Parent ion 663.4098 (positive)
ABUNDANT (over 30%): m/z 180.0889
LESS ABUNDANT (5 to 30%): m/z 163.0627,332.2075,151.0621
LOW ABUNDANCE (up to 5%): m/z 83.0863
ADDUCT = [2M+H]+
FORMULA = C17H25N5O2
SMILES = CC(C)C1CCC(C(=O)NCCc2nnc3c(=O)[nH]ccn23)CC1
INSTRUMENT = Bruker timsTOF Pro 2
COLLISION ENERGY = 60 eV
CCS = 258.3
